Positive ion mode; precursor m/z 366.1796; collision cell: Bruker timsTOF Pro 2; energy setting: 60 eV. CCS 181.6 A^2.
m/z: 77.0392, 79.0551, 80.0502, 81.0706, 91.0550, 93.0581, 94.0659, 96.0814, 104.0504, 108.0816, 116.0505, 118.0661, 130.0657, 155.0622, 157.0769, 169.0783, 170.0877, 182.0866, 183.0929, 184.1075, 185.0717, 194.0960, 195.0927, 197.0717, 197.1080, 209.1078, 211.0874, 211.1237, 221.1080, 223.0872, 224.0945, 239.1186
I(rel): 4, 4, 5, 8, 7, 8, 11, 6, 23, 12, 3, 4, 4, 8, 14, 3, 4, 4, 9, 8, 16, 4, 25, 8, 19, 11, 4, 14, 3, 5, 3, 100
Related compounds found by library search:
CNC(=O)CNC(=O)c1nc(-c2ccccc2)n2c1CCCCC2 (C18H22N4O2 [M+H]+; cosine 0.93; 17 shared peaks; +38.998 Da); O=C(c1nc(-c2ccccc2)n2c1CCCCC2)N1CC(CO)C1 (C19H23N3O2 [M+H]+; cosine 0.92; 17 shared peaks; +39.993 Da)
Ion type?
[M+H]+
Candidate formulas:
C19H22F3N3O (+2.3 ppm), C18H30ClF2NS (-8.8 ppm), C11H24FN9O2S (-9.4 ppm), C9H26ClF2N9S (+9.5 ppm); 55 CHNOPSFCl formulas within 10 ppm
Which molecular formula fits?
C19H22F3N3O
Fragment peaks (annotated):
239.1186 C15H15N2O+; 223.0872 C14H11N2O+; 209.1078 C14H13N2+; 197.0717 C12H9N2O+; 185.0717 C11H9N2O+
From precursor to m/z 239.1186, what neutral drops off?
C4H8F3N
Identify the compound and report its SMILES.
CCN(CC(F)(F)F)C(=O)c1nc(-c2ccccc2)n2c1CCCCC2
